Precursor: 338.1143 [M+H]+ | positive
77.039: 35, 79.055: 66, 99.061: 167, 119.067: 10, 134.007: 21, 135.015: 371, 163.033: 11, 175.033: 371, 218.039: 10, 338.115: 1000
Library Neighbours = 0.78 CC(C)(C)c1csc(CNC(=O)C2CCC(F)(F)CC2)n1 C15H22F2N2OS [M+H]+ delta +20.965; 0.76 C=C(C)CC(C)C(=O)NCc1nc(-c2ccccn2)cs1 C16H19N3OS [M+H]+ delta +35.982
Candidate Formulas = C16H17F2N3OS (+2.9 ppm), C15H19ClF3NO2 (+4.1 ppm), C13H16ClN7O2 (+4.8 ppm), C8H21F2N5O3S2 (+4.9 ppm), C11H12FN9O3 (+6.9 ppm); 71 CHNOPSFCl formulas within 10 ppm
Formula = C16H17F2N3OS
Fragments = 99.061 C6H8F+
Smiles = O=C(NCc1nc(-c2ccccn2)cs1)C1(C(F)F)CCCC1
Instrument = Bruker timsTOF Pro 2
Collision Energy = stepped 20/40/60 eV
Ccs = 172.2
